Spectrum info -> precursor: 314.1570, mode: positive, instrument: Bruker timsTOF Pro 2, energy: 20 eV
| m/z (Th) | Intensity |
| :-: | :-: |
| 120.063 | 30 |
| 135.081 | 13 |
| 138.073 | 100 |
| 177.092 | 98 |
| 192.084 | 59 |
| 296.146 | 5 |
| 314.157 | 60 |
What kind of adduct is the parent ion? [M+H]+. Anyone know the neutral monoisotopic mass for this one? 313.1489. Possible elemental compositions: C9H21F2N7OS (+0.3 ppm), C16H21F2NO3 (+2.5 ppm), C13H26Cl2FN3 (+3.0 ppm), C11H22ClF2N5O (+5.2 ppm), C9H18F3N7O2 (+7.4 ppm); 28 CHNOPSFCl formulas within 10 ppm. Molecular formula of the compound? C16H21F2NO3. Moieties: amide, alcohol, benzene ring, pyrrolidine. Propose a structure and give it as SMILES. Cc1cccc(OCCC(=O)N2CC(F)(F)CC2CO)c1C. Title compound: 1-[4,4-difluoro-2-(hydroxymethyl)pyrrolidin-1-yl]-3-(2,3-dimethylphenoxy)propan-1-one.
